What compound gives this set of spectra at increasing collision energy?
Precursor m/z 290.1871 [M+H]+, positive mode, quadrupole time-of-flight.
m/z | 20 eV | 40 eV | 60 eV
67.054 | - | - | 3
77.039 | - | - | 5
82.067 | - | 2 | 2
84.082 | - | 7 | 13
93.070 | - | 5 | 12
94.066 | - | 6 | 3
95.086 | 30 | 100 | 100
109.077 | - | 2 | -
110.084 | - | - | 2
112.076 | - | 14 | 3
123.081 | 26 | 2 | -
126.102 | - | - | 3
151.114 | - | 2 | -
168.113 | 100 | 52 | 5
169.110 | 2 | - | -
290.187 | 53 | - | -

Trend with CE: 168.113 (C8H14N3O+) dominant early, 95.086 (C7H11+) dominant late.
{"fragments": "168.113 C8H14N3O+; 123.081 C8H11O+; 112.076 C6H10NO+; 95.086 C7H11+; 93.070 C7H9+; 84.082 C5H10N+", "formula": "C16H23N3O2", "smiles": "Cc1noc(C2CCN(C(=O)C3CC4CCC3C4)CC2)n1"}
